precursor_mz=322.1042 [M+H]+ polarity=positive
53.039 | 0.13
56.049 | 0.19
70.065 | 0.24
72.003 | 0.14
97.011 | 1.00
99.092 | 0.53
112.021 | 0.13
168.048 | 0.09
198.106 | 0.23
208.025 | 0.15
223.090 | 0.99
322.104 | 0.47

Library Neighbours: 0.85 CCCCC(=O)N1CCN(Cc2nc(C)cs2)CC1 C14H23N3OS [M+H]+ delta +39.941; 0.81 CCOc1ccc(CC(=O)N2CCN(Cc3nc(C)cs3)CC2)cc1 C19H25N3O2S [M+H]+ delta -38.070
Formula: C15H19N3OS2
Precursor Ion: C15H20N3OS2+
Rdbe: 8
Smiles: Cc1csc(CN2CCN(C(=O)Cc3cccs3)CC2)n1
Instrument: Orbitrap ID-X, MSn scans merged into one pseudo-MS2
Collision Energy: merged NCE 20/30/40/60
